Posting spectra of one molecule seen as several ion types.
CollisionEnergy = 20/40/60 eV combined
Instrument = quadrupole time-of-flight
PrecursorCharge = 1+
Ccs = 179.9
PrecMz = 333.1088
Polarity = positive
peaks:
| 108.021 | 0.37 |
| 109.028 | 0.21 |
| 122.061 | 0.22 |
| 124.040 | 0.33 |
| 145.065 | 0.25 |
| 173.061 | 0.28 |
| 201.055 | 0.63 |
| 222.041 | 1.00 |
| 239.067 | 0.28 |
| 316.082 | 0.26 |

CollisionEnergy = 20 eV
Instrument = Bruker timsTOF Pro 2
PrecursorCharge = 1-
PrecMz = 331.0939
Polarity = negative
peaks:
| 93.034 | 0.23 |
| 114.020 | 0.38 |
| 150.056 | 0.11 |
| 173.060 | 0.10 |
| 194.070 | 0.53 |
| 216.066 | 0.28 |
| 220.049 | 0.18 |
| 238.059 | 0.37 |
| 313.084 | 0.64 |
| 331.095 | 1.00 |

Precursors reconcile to 332.1015 from 333.1088 as [M+H]+; 332.1012 from 331.0939 as [M-H]-.
Question: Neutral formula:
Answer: C16H16N2O6
Question: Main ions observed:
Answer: from the [M-H]- precursor, 313.084 C16H13N2O5-, 238.059 C10H10N2O5-, 216.066 C12H10NO3-, 194.070 C9H10N2O3-, 114.020 C4H4NO3-
Question: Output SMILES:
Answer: NC(=O)CC(NC(=O)c1ccc(COc2ccccc2)o1)C(=O)O
